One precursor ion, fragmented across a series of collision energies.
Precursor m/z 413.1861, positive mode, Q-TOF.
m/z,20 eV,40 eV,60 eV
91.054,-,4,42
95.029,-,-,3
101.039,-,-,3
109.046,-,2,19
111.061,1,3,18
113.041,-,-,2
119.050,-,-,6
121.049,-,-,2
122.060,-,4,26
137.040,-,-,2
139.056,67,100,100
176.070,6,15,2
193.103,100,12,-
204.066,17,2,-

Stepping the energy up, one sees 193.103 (C12H14FO+) lose its lead to 139.056 (C8H8FO+).
Ion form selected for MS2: [M+H]+. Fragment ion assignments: 204.066 C11H10NO3+; 193.103 C12H14FO+; 176.070 C10H10NO2+; 139.056 C8H8FO+; 122.060 C7H8NO+; 111.061 C7H8F+; 109.046 C7H6F+; 91.054 C7H7+. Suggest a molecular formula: C23H25FN2O4. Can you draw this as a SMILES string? c1cc(C(C)NC(=O)CN2C(=O)CCOc3ccccc32)cc(F)c1OCC1CC1. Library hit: N-{1-[4-(cyclopropylmethoxy)-3-fluorophenyl]ethyl}-2-(4-oxo-2,3,4,5-tetrahydro-1,5-benzoxazepin-5-yl)acetamide.
